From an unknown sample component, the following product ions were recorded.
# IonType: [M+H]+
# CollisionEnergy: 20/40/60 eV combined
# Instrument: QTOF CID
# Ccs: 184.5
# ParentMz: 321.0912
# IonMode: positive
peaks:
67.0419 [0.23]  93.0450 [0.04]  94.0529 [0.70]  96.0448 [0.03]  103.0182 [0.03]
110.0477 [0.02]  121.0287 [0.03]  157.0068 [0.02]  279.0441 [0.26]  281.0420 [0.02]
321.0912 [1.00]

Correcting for [M+H]+, the parent compound comes out at 321.0912 - 1.0073 = 320.0839 Da.
Taking C15H16N2O4S from the 79 candidates at 10 ppm (+2.6 ppm error, RDBE 9).
Fragment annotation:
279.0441 C12H11N2O4S+, loss of propene (C3H6)
94.0529 C5H6N2+, loss of C10H11O4S
93.0450 C5H5N2+, loss of C10H12O4S
Product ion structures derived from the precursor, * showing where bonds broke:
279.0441 *OC(=O)c1ccc(S(=O)(=O)Nc2ccncc2)cc1
94.0529 *Nc1ccncc1
93.0450 *Nc1ccncc1
Pretty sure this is CCCOC(=O)c1ccc(S(=O)(=O)Nc2ccncc2)cc1 - formula checks out as C15H16N2O4S.
